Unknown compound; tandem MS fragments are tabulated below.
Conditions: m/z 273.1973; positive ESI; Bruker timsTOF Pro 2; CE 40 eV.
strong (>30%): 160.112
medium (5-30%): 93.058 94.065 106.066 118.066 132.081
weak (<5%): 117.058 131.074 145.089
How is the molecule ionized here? [M+H]+
Molecular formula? C17H24N2O
Annotation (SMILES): C1CCCC1C(NC(=O)C1CCCC1)c1ccccn1
